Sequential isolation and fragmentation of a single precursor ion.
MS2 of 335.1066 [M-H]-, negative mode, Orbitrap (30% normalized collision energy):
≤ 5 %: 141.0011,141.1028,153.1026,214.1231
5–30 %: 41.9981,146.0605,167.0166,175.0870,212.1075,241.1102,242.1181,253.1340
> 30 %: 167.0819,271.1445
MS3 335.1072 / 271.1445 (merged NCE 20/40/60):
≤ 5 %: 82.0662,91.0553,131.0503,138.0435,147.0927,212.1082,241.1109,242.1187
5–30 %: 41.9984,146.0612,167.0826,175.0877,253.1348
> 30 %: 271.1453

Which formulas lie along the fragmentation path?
C16H19N2O4S-, minus O2S gives C16H19N2O2-
{"formula": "C16H20N2O4S", "smiles": "CNC(=O)C1(NC(=O)C2Cc3ccccc3S2(=O)=O)CCCC1"}
